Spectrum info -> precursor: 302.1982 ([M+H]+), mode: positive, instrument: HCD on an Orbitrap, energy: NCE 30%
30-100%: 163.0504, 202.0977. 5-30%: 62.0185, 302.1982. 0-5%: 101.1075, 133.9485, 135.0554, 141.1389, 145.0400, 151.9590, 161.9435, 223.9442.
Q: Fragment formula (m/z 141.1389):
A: C8H17N2+
Q: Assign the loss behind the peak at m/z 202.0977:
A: C5H12N2
Q: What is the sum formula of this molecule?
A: C16H23N5O
Q: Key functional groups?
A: amide; tertiary amine; pyridine; piperazine
Q: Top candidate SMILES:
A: CC(CNC(=O)c1ccc2cc[nH]c2n1)N1CCN(C)CC1
